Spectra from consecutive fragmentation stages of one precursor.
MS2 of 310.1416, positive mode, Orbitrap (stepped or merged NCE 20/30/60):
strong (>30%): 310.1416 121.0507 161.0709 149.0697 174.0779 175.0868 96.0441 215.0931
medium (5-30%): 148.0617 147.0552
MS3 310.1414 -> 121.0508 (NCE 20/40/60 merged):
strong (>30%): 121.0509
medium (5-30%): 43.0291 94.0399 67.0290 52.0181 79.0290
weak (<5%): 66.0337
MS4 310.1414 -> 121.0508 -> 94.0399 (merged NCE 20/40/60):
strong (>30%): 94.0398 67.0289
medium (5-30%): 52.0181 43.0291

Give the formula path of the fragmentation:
C15H16N7O+ -(C10H11N3O)-> C5H5N4+ -(CHN)-> C4H4N3+
Identify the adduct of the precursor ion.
[M+H]+
What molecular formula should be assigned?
C15H15N7O
Give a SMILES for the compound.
CN(C(=O)c1ccccn1)C1CN(c2ccc3nncn3n2)C1
